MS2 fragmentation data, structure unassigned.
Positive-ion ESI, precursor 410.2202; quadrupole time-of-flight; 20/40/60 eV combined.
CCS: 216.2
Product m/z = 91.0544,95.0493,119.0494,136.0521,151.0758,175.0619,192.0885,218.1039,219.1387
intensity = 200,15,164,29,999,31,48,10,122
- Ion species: [M+H]+
- Deduce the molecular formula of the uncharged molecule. C22H27N5O3
- Which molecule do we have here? N-{1-[4-(cyclopentyloxy)-3-methoxyphenyl]ethyl}-5,7-dimethyl-[1,2,4]triazolo[1,5-a]pyrimidine-2-carboxamide
- Suggested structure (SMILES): COc1cc(C(C)NC(=O)c2nc3nc(C)cc(C)n3n2)ccc1OC1CCCC1
